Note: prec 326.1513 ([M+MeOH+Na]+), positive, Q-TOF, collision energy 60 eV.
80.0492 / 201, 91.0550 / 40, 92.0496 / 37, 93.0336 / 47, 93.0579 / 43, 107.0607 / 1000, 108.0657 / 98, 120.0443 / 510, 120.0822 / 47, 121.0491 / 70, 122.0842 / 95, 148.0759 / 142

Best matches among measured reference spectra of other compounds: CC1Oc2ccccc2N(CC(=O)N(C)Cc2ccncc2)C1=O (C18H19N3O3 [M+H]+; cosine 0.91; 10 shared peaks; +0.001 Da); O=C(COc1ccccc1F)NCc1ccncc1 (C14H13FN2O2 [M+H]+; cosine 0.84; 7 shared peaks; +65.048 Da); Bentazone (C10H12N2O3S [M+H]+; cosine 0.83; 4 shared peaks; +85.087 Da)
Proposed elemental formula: C12H21N3O2S
Fragmentation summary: 122.0842 C7H10N2+, 120.0822 C8H10N+, 107.0607 C6H7N2+, 93.0579 C6H7N+, 92.0496 C6H6N+, 80.0492 C5H6N+
Canonical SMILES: Cn1cccc1CNC1CCN(S(C)(=O)=O)CC1
